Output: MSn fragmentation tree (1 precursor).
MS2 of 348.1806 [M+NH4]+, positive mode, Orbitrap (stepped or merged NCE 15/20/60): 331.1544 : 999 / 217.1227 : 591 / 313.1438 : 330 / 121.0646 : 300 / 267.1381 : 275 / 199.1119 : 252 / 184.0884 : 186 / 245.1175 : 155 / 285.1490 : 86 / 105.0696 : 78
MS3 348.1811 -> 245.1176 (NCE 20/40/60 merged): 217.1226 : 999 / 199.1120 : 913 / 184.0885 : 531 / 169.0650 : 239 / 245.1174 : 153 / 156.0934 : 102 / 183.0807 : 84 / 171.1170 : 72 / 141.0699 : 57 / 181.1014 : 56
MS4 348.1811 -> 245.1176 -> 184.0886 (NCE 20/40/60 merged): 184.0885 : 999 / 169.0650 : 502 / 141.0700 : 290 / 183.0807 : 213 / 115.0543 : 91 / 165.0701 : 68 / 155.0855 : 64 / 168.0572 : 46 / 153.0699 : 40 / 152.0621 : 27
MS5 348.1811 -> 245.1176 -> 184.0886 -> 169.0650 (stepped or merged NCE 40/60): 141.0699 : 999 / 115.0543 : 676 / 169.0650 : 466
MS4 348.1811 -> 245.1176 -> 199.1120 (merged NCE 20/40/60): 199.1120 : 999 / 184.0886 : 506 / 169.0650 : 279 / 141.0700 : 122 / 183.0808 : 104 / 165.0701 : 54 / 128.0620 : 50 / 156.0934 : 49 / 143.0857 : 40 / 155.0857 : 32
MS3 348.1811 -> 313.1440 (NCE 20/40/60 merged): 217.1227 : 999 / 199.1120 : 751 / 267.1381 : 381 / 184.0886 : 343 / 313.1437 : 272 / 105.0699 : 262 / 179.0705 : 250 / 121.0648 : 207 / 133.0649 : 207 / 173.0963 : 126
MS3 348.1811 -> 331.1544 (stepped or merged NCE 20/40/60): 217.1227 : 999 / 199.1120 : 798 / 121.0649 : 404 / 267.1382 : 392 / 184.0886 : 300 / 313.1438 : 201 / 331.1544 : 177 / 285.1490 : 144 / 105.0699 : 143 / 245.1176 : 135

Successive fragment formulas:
C19H26NO5+ -(C4H9NO2)-> C15H17O3+ -(C2H5O2)-> C13H12O+ -(CH3)-> C12H9O+
C19H26NO5+ -(C4H9NO2)-> C15H17O3+ -(CH2O2)-> C14H15O+
C19H26NO5+ -(H5NO)-> C19H21O4+
C19H26NO5+ -(H3N)-> C19H23O5+
What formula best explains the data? C19H22O5. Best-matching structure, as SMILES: CC1=CC(=O)CC2C1(O)CCC(C)C21CC(c2ccoc2)OC1=O. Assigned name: 5'-(furan-3-yl)-4a-hydroxy-4,7-dimethylspiro[5,6,7,8a-tetrahydro-1H-naphthalene-8,3'-oxolane]-2,2'-dione. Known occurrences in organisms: Croton schiedeanus.
